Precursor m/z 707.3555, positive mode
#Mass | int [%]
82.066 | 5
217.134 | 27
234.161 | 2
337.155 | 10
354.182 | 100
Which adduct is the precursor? [2M+H]+
Assigned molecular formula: C20H23N3O3
Exercise: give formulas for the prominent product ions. 354.182 C20H24N3O3+; 337.155 C20H21N2O3+; 217.134 C13H17N2O+
Report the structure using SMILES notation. NC(=O)c1ccccc1OCc1cccc(C(=O)N2CCC(N)CC2)c1
Instrument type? Bruker timsTOF Pro 2
CE: 40 eV
Collision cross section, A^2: 260.2
